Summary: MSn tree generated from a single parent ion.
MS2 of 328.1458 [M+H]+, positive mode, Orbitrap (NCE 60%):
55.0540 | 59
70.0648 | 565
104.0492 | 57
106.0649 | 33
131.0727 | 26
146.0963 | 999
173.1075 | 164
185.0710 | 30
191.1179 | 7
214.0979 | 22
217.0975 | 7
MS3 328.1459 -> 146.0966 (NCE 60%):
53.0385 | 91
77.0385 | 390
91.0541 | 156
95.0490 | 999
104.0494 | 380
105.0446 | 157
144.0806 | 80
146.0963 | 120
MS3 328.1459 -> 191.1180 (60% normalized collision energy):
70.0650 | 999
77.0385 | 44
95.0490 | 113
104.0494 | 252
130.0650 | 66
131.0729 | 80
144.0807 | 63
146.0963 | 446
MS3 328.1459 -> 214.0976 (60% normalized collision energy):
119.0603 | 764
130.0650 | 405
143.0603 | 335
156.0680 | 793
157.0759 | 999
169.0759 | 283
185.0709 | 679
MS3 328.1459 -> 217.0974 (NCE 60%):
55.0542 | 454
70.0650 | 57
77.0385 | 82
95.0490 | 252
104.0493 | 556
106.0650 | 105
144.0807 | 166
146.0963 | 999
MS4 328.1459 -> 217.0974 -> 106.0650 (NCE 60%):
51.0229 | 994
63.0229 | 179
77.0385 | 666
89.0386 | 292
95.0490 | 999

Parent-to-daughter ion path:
C18H19FN3O2+ -(C8H7FN2O2)-> C10H12N+
C18H19FN3O2+ -(C7H4FNO)-> C11H15N2O+
C18H19FN3O2+ -(C6H7FO)-> C12H12N3O+
C18H19FN3O2+ -(C6H6FN)-> C12H13N2O2+ -(C5H5NO2)-> C7H8N+
Proposed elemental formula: C18H18FN3O2. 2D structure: c1cccc(N2CCCC(NC(=O)Nc3cccc(F)c3)C2=O)c1.
